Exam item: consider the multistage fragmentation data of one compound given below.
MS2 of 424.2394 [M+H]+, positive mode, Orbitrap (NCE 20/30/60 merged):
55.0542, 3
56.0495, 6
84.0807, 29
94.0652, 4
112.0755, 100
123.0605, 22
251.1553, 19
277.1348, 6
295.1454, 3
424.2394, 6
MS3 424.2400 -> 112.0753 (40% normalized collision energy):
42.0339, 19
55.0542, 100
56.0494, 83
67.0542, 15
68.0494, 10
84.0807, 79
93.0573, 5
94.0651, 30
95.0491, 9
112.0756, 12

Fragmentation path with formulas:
C25H31FN3O2+ -(C19H21FN2O)-> C6H10NO+
Question: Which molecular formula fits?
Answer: C25H30FN3O2
Question: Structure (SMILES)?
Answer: Cc1ccc(CNC(=O)C2CCN(C(=O)NC3CC(c4ccccc4)C3)CC2)cc1F
